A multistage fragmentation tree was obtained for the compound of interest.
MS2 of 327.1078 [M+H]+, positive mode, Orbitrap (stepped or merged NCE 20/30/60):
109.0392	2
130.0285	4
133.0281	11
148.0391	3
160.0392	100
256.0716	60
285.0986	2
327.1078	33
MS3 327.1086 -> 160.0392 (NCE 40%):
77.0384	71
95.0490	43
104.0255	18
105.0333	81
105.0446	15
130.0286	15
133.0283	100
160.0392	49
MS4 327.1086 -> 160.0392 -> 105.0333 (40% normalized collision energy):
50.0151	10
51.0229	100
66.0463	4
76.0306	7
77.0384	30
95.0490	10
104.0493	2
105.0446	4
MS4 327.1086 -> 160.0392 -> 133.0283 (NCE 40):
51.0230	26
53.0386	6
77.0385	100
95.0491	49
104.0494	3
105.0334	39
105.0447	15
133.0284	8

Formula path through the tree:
C16H15N4O4+ -(C7H9N3O2)-> C9H6NO2+ -(C2HNO)-> C7H5O+
C16H15N4O4+ -(C7H9N3O2)-> C9H6NO2+ -(CHN)-> C8H5O2+
Composition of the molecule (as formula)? C16H14N4O4. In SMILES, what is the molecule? CC(=O)N1CC(c2nc(CN3C(=O)c4ccccc4C3=O)no2)C1.
